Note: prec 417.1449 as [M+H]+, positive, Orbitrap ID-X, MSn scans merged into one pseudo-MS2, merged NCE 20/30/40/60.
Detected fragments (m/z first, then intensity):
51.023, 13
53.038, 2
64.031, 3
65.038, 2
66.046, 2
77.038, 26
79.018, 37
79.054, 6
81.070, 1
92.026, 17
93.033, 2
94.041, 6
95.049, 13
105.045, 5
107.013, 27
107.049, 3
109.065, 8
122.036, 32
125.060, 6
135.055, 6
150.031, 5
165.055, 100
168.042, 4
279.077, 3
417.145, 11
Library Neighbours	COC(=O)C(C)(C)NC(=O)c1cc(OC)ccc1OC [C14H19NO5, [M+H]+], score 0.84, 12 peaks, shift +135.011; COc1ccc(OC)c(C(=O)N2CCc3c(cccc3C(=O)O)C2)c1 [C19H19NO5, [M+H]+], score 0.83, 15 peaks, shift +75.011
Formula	C24H20N2O5
Fragments	165.055 C9H9O3+, 122.036 C7H6O2+, 95.049 C6H7O+, 92.026 C6H4O+, 77.038 C6H5+
Smiles	COc1ccc(OC)c(C(=O)c2oc3cc(NC(=O)c4ccccn4)ccc3c2C)c1
